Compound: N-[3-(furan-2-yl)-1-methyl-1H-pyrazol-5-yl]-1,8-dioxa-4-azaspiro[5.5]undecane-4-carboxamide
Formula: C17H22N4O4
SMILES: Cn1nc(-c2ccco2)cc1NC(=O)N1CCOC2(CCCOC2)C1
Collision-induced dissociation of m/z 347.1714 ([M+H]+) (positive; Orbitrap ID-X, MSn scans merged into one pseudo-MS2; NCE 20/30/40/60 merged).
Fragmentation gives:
51.023(0.15) = C4H3+
65.038(0.17) = C5H5+
74.060(0.14) = C3H8NO+
78.034(0.13) = C5H4N+
92.049(0.18) = C6H6N+
100.076(0.22) = C5H10NO+
119.060(0.59) = C7H7N2+
121.040(0.11) = C6H5N2O+
135.055(0.09) = C7H7N2O+
158.117(0.11) = C8H16NO2+
162.066(1.00) = C8H8N3O+
190.061(0.55) = C9H8N3O2+
